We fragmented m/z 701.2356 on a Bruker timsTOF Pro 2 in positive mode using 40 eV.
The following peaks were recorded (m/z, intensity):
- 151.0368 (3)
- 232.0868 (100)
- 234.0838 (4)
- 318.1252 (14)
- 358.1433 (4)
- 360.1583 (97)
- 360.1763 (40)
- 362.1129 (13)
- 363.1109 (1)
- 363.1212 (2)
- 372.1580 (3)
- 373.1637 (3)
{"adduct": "[2M+Na]+", "neutral_mass": "339.1237", "precursor_ion": "C34H44Cl2N2NaO8+", "fragments": "362.1129 C17H22ClNNaO4+; 232.0868 C12H16ClNNa+; 151.0368 C6H8NaO3+", "formula": "C17H22ClNO4", "rdbe": "7", "groups": "carboxylic acid; amide; methoxy; benzene ring; piperidine; aryl chloride", "smiles": "COC(C)(C(=O)O)C(=O)N1CCC(Cc2ccccc2Cl)CC1"}
